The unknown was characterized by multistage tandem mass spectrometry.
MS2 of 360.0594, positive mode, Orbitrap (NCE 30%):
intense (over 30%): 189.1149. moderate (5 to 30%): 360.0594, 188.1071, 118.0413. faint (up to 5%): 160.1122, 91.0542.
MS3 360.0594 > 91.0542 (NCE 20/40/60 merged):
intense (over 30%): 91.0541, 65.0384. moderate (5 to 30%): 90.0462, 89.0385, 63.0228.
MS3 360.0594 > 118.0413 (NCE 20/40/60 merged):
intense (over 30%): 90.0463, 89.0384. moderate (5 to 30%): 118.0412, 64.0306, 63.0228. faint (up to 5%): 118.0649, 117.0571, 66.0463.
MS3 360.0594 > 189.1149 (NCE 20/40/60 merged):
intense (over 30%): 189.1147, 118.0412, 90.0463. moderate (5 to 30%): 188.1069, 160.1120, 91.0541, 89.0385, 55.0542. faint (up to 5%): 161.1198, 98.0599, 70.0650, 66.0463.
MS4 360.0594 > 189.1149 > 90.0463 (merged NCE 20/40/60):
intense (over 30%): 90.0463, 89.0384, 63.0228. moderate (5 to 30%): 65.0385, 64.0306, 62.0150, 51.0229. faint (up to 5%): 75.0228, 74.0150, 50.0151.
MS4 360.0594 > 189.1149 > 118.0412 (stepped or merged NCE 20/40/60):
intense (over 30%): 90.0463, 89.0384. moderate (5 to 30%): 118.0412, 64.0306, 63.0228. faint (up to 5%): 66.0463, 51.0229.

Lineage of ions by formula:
C18H19BrNO2+ -(C11H12BrNO2)-> C7H7+
C18H19BrNO2+ -(C10H13BrNO)-> C8H6O+
C18H19BrNO2+ -(C6H4BrO)-> C12H15NO+ -(C5H9NO)-> C7H6+
C18H19BrNO2+ -(C6H4BrO)-> C12H15NO+ -(C4H9N)-> C8H6O+
{"adduct": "[M+H]+", "formula": "C18H18BrNO2", "smiles": "O=C(c1ccc(COc2ccc(Br)cc2)cc1)N1CCCC1"}
